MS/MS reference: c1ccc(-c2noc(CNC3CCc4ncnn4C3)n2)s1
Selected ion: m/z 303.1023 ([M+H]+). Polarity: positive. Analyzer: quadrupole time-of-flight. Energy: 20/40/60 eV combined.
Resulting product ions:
- high (30-100%): 122.072 [C6H8N3+] 151.098 [C7H11N4+] 303.103 [C13H15N6OS+]
- mid (5-30%): 78.034 82.065 [C5H8N+] 95.061 [C5H7N2+] 96.056 [C4H6N3+] 120.056 [C6H6N3+] 125.017 [C5H5N2S+] 275.107 [C12H15N6S+]
- low (0-5%): 68.050 [C4H6N+] 124.087 [C6H10N3+]
